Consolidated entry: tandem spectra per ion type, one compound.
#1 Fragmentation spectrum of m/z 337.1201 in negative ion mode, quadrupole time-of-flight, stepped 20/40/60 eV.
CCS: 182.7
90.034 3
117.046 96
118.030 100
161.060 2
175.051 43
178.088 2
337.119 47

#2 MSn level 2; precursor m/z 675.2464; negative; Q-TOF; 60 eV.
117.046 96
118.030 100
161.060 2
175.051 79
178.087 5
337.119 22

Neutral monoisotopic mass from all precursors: 338.1274 from 337.1201 as [M-H]-; 338.1268 from 675.2464 as [2M-H]-.
formula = C19H18N2O4
fragments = from the [M-H]- precursor, 175.051 C9H7N2O2-, 118.030 C7H4NO-, 90.034 C6H4N-
name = 3-[2-(4-cyanophenoxy)acetamido]-3-(4-methylphenyl)propanoic acid
smiles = Cc1ccc(C(CC(=O)O)NC(=O)COc2ccc(C#N)cc2)cc1
